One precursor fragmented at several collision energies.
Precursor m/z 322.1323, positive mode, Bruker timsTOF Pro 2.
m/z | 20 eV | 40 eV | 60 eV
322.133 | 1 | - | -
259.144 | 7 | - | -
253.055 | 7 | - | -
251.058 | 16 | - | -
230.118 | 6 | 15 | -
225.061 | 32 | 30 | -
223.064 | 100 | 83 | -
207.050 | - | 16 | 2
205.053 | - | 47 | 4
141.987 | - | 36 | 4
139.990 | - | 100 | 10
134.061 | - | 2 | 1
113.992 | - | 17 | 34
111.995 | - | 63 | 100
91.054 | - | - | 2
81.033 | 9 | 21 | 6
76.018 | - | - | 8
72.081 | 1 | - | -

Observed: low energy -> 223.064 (C11H12ClN2O+) base peak; high energy -> 111.995 (C5H3ClN+) base peak.
Note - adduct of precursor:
[M+H]+
Main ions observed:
251.058 C12H12ClN2O2+; 223.064 C11H12ClN2O+; 205.053 C11H10ClN2+; 139.990 C6H3ClNO+; 111.995 C5H3ClN+; 81.033 C5H5O+
Give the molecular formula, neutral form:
C16H20ClN3O2
Putative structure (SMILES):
O=C(NC1(C(=O)NCC2CC2)CCCC1)c1ccc(Cl)cn1
